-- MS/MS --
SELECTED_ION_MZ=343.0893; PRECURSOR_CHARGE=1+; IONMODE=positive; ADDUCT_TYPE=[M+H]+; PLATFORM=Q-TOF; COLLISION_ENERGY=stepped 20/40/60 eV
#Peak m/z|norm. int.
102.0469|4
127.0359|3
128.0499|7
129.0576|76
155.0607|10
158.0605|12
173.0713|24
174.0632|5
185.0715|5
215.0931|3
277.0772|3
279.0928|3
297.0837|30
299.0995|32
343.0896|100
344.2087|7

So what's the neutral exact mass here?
342.0816
Assign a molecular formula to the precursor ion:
C18H13F2N2O3+
Write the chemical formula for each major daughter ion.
299.0995 C17H13F2N2O+; 297.0837 C17H11F2N2O+; 173.0713 C10H9N2O+; 158.0605 C10H8NO+; 155.0607 C10H7N2+; 129.0576 C9H7N+; 128.0499 C9H6N+
m/z 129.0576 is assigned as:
C9H7N+
List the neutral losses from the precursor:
CO2 (carbon dioxide) to 299.0995, CH2O2 (formic acid (or H2O + CO)) to 297.0837
Neutral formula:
C18H12F2N2O3
RDBE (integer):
13
Which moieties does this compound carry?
carboxylic acid, amide, benzene ring, pyridine, aryl fluoride
What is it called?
2-(2,4-difluorophenyl)-2-[(quinolin-6-yl)formamido]acetic acid
Write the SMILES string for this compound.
O=C(NC(C(=O)O)c1ccc(F)cc1F)c1ccc2ncccc2c1
